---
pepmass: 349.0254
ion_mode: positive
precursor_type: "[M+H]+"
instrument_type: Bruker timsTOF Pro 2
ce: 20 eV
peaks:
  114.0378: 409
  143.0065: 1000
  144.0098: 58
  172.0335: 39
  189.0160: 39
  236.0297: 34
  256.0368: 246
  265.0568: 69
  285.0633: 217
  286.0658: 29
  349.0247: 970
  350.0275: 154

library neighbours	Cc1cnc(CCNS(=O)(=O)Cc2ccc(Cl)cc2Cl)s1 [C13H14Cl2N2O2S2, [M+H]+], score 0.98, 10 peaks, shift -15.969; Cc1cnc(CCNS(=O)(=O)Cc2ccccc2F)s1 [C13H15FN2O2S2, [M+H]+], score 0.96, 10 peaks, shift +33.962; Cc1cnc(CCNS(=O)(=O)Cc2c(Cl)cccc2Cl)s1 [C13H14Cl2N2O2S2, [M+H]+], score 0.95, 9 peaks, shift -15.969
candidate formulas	C8H11F3N4O4S2 (+2.1 ppm), C13H14ClFN2O2S2 (+3.4 ppm), C8H15Cl2N4O5P (+6.9 ppm), C15H13N2O2PS2 (+7.2 ppm), C11H13F4O4PS (-7.8 ppm); 141 CHNOPSFCl formulas within 10 ppm
formula	C13H14ClFN2O2S2
fragments	143.0065 C7H5ClF+, 114.0378 C5H8NS+
name	1-(3-chloro-4-fluorophenyl)-N-[2-(5-methyl-1,3-thiazol-2-yl)ethyl]methanesulfonamide
smiles	O=S(=O)(Cc1ccc(F)c(Cl)c1)NCCc1ncc(C)s1
